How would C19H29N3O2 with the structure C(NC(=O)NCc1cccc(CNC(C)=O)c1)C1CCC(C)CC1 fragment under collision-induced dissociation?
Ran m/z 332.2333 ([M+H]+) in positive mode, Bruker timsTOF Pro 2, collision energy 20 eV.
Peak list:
Intense (30-100%): 162.092 179.119. Moderate (5-30%): 128.144. Faint (0-5%): 120.081 273.196 332.234 111.117 126.128.
Ion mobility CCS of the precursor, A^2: 181.4
